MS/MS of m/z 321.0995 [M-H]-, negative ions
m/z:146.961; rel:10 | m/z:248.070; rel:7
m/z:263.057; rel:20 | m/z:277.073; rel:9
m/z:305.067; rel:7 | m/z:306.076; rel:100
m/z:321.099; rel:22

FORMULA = C17H14N4O3
FRAGMENTS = 306.076 C16H10N4O3-, 305.067 C16H9N4O3-, 277.073 C15H9N4O2-, 263.057 C14H7N4O2-
SMILES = c1c(OC)cc(OC)cc1-c1nc2c3ccccc3[nH]c(=O)n2n1
INSTRUMENT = Orbitrap ID-X
COLLISION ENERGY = 45% (normalized)
